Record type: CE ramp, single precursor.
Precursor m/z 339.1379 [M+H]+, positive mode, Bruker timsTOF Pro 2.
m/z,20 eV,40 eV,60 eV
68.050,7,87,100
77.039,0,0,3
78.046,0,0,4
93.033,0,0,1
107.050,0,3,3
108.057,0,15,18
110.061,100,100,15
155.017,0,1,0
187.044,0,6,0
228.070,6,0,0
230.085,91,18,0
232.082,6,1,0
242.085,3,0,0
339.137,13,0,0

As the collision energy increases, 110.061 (C6H8NO+) gives way to 68.050 (C4H6N+) as the dominant ion.
Top-ranked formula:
C16H22N2O4S
Write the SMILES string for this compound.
n1oc(C)c(CN(C)CCS(=O)(=O)c2cccc(OC)c2)c1C
